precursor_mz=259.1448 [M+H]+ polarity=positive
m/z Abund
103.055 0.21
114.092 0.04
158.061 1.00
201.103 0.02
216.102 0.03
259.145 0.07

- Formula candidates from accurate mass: C10H21F3N2S (-0.9 ppm), C15H18N2O2 (+2.7 ppm), C14H23ClO2 (-4.4 ppm); 13 CHNOPSFCl formulas within 10 ppm
- So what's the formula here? C15H18N2O2
- What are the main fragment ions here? 216.102 C13H14NO2+; 158.061 C10H8NO+; 114.092 C6H12NO+
- Canonical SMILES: OCCN(Cc1ncc(-c2ccccc2)o1)C1CC1
- So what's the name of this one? 2-{cyclopropyl[(5-phenyl-1,3-oxazol-2-yl)methyl]amino}ethan-1-ol
- Which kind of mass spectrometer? Bruker timsTOF Pro 2
- Collision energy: 20 eV
- CCS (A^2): 164.2
